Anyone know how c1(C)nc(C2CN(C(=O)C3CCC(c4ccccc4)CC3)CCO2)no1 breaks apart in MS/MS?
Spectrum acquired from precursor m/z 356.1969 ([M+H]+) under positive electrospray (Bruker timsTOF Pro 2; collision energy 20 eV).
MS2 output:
m_z 170.093 height 1.00 ion C7H12N3O2+;
m_z 159.118 height 0.55 ion C12H15+;
m_z 356.198 height 0.41 ion C20H26N3O3+;
m_z 91.055 height 0.10 ion C7H7+;
m_z 86.061 height 0.03 ion C4H8NO+;
m_z 187.112 height 0.03 ion C13H15O+;
m_z 81.070 height 0.02 ion C6H9+
Collision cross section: 190.3
